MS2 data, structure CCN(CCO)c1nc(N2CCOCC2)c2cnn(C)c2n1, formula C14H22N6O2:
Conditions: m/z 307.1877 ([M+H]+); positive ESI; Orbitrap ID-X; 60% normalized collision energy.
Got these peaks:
M [5-30%]	44.0492 [C2H6N+],147.0662,148.0614 [C6H6N5+],149.0819,176.0929 [C8H10N5+],189.0879 [C8H9N6+],190.1085 [C9H12N5+],191.1037 [C8H11N6+],203.1038 [C9H11N6+],220.1191 [C10H14N5O+],231.1351 [C11H15N6+],235.1301 [C10H15N6O+],236.1140,247.1300 [C11H15N6O+],263.1613 [C12H19N6O+],279.1565 [C12H19N6O2+],289.1773 [C14H21N6O+]
S [30-100%]	174.0772 [C8H8N5+],217.1194 [C10H13N6+],261.1456 [C12H17N6O+]
